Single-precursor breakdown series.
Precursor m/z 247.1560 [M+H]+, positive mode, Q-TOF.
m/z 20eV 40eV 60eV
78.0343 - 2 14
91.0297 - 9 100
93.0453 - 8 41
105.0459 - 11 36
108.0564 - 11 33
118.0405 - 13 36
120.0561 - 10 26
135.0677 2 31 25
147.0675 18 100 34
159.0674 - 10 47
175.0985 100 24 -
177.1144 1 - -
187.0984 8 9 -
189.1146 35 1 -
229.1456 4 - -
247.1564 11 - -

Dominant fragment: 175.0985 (C9H11N4+) at low energy, 91.0297 (C5H3N2+) at high energy.
{"fragments": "189.1146 C10H13N4+; 175.0985 C9H11N4+; 159.0674 C8H7N4+; 147.0675 C7H7N4+; 135.0677 C6H7N4+; 120.0561 C6H6N3+; 118.0405 C6H4N3+; 93.0453 C5H5N2+", "formula": "C13H18N4O", "smiles": "Cc1cc(C#N)nc(N(CCCCO)C2CC2)n1"}
